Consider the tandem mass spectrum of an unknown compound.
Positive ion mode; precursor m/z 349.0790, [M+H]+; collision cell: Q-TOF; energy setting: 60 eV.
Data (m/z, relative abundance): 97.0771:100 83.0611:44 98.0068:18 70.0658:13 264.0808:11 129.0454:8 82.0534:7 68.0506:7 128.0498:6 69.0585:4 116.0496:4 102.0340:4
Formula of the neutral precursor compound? C15H16N4O2S2. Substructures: tertiary amine; nitrile; sulfonamide; benzene ring; piperazine; thiazole. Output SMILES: N#Cc1ccccc1S(=O)(=O)N1CCN(Cc2nccs2)CC1. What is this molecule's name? 2-({4-[(1,3-thiazol-2-yl)methyl]piperazin-1-yl}sulfonyl)benzonitrile.
